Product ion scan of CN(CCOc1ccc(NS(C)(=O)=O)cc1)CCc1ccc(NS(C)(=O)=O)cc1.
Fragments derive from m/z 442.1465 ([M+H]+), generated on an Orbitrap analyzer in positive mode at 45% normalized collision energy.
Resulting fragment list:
198.058 999
119.073 349
120.081 194
118.065 149
107.073 38
44.049 38
255.117 35
179.118 31
176.131 29
58.065 24
